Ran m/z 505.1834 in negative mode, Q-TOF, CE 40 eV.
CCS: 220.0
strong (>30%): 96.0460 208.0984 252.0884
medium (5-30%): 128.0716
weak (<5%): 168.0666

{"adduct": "[2M-H]-", "formula": "C12H15NO5", "fragments": "252.0884 C12H14NO5-, 208.0984 C11H14NO3-, 128.0716 C6H10NO2-, 96.0460 C5H6NO-", "smiles": "C1COCC1CC(=O)NCc1ccc(C(=O)O)o1"}
